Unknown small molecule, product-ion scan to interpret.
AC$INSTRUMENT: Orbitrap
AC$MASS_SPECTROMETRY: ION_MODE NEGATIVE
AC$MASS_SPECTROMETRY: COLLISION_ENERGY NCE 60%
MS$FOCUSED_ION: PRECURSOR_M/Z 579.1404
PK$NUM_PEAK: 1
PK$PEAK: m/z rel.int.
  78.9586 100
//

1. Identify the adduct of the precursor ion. [M-H]-
2. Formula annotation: C23H26FN6O9P
3. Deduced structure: COc1cc(Nc2ncc(F)c(Nc3ccc4c(n3)N(COP(=O)(O)O)C(=O)C(C)(C)O4)n2)cc(OC)c1OC
4. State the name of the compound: Fostamatinib
